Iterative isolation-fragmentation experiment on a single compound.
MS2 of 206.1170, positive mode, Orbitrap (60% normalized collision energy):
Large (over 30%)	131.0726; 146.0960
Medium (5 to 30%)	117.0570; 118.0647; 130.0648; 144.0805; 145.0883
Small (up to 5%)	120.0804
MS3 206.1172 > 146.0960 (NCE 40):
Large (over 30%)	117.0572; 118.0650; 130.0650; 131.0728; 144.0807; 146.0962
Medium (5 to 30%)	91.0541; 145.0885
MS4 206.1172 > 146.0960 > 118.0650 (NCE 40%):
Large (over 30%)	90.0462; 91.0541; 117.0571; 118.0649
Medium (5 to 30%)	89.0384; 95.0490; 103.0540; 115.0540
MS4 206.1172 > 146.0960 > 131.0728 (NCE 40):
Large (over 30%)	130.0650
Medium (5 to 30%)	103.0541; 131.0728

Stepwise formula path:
C12H16NO2+ -(C2H4O2)-> C10H12N+ -(C2H4)-> C8H8N+
C12H16NO2+ -(C2H4O2)-> C10H12N+ -(CH3)-> C9H9N+
1. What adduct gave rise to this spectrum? [M+H]+
2. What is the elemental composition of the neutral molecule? C12H15NO2
3. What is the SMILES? c1cc(C2(C(=O)O)CC2)ccc1N(C)C
